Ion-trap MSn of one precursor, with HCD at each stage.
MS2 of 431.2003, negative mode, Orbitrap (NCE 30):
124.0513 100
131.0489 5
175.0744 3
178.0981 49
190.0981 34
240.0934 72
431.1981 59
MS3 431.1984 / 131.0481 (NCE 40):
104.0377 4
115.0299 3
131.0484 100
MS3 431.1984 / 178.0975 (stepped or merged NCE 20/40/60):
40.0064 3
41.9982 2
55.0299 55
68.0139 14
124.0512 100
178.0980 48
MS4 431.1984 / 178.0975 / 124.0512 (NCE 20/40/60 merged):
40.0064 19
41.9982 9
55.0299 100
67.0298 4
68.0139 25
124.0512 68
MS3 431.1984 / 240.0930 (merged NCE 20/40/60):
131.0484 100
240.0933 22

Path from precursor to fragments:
C24H24FN6O-, minus C15H12FN3 gives C9H12N3O-, minus C4H6 gives C5H6N3O-
C24H24FN6O-, minus C10H13N3O gives C14H11FN3-
How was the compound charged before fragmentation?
[M-H]-
What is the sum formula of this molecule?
C24H25FN6O
Please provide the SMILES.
c1cc(=O)[nH]c(N(C)C2CCN(c3nc4ccccc4n3Cc3ccc(F)cc3)CC2)n1
Proposed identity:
Mizolastine
